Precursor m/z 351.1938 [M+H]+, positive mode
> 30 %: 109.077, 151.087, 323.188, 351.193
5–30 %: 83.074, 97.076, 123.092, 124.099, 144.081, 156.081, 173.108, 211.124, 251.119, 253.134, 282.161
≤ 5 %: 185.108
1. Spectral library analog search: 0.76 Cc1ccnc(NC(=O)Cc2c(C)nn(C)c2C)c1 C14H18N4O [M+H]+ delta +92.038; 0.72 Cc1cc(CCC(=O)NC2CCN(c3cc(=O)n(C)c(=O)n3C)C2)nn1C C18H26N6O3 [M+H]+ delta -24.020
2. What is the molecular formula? C19H22N6O
3. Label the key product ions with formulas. 151.087 C8H11N2O+, 123.092 C7H11N2+, 109.077 C6H9N2+
4. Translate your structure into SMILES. Cc1nn(C)cc1CCC(=O)N1CC(n2cc(-c3ccccc3)nn2)C1
5. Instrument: Bruker timsTOF Pro 2
6. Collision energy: 20/40/60 eV combined
7. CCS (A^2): 179.6
